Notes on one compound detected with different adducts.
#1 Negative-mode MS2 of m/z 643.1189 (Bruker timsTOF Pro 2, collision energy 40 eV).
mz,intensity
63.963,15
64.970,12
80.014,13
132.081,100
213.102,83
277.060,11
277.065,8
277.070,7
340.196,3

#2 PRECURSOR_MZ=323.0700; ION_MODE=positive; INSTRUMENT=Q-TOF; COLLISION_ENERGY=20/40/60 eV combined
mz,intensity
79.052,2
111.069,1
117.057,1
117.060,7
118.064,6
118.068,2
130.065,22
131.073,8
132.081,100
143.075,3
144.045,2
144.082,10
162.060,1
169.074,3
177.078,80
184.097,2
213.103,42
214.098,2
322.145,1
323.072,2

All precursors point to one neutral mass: 322.0631 from 643.1189 as [2M-H]-, 322.0627 from 323.0700 as [M+H]+.
{"formula": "C14H14N2O5S", "fragments": "from the [M+H]+ precursor, 177.078 C10H11NO2+, 132.081 C9H10N+, 131.073 C9H9N+, 130.065 C9H8N+, 118.064 C8H8N+", "smiles": "O=C(O)C1CCN(S(=O)(=O)Cc2ccon2)c2ccccc21"}
